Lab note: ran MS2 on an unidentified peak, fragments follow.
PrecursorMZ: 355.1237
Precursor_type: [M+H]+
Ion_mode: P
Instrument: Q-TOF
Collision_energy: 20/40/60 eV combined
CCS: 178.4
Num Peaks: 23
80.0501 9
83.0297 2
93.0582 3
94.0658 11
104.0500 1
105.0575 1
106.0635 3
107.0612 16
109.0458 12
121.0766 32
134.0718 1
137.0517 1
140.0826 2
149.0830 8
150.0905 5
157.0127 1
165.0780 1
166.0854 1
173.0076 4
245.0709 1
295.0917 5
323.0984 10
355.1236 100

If [M+H]+ is correct, the neutral compound is 355.1237 - 1.0073 = 354.1164 Da.
Elemental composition C15H19FN4O3S (+0.7 ppm, RDBE 8), picked from 93 formulas within 10 ppm.
Main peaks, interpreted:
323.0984 C14H16FN4O2S+, loss of methanol (CH4O)
173.0076 C7H6FO2S+, loss of C8H14N4O
109.0458 C7H6F+, loss of C8H14N4O3S; fluorobenzyl
Answer: 4-[(3S,4S)-1-(2-fluoro-6-methylbenzenesulfonyl)-4-methoxypyrrolidin-3-yl]-1-methyl-1H-1,2,3-triazole; C15H19FN4O3S; COC1CN(S(=O)(=O)c2c(C)cccc2F)CC1c1cn(C)nn1
